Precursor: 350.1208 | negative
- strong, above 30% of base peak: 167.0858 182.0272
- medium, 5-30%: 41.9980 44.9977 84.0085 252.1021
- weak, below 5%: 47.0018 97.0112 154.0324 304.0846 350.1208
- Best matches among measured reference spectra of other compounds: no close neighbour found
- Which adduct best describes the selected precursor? [M-H]-
- Candidate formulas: C19H20F3NS (+3.5 ppm), C21H21NO2S (-3.5 ppm), C15H20F3NO5 (-3.6 ppm); 35 CHNOPSFCl formulas within 5 ppm
- Assigned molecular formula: C21H21NO2S
- Characteristic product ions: 41.9980 = cyanate
- Groups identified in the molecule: amide; alcohol; benzene ring; thiophene
- Best-matching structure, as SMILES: Cc1ccsc1C(O)CNC(=O)C(c1ccccc1)c1ccccc1
- Instrument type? Orbitrap ID-X
- Collision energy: 20% (normalized)
